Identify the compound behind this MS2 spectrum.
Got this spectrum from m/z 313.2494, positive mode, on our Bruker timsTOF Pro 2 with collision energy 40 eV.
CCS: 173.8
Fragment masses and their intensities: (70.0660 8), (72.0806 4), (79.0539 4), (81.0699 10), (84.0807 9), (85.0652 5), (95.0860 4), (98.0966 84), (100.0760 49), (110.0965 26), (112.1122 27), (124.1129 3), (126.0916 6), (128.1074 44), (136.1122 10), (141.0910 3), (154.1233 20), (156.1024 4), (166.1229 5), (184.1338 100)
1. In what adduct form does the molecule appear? [M+H]+
2. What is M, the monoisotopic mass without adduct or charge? 312.2413
3. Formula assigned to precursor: C17H33N2O3+
4. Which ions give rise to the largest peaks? 184.1338 C10H18NO2+; 100.0760 C5H10NO+; 98.0966 C6H12N+
5. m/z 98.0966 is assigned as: C6H12N+
6. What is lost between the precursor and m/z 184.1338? C7H15NO
7. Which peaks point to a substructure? 100.0760 = methylene-morpholinium
8. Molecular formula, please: C17H32N2O3
9. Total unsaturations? 3
10. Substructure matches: alcohol; methoxy; secondary amine; tertiary amine; morpholine
11. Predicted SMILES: COC1(C(C)NCC2(CO)COCC3(CCC3)N2C)CCC1
